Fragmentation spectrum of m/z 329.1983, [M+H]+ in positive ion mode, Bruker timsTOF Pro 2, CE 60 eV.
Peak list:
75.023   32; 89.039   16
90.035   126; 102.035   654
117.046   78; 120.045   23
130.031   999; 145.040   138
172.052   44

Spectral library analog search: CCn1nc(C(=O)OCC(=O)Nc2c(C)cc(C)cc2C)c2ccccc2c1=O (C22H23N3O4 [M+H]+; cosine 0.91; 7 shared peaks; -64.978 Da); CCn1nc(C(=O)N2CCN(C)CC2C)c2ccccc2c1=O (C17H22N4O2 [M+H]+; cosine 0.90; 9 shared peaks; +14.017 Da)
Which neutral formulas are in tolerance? C17H29ClN2O2 (-2.2 ppm), C9H26FN8O2P (+3.0 ppm), C18H24N4O2 (+3.3 ppm), C17H28O6 (+7.4 ppm), C11H21FN10O (+8.0 ppm); 27 CHNOPSFCl formulas within 10 ppm
What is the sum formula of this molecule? C18H24N4O2
Major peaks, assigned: 145.040 C8H5N2O+; 130.031 C8H4NO+; 117.046 C7H5N2+
Annotation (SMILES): c1ccc2c(C(=O)N3CCN(C)CC3C)nn(CCC)c(=O)c2c1
